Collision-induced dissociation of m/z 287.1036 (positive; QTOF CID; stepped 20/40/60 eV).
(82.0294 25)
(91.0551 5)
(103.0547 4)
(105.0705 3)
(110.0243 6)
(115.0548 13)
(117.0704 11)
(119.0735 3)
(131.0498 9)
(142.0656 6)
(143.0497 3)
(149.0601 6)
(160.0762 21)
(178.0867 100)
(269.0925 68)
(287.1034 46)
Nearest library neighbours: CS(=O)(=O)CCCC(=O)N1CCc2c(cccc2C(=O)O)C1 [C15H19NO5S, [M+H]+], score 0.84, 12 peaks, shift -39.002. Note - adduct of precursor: [M+H]+. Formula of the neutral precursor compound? C15H14N2O4. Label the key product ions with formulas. 269.0925 C15H13N2O3+, 178.0867 C10H12NO2+, 160.0762 C10H10NO+, 115.0548 C9H7+, 82.0294 C4H4NO+. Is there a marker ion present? 91.0551 = benzyl/tropylium. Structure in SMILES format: O=C(O)c1ccc2c(c1)CN(C(=O)Cc1ccon1)CC2.
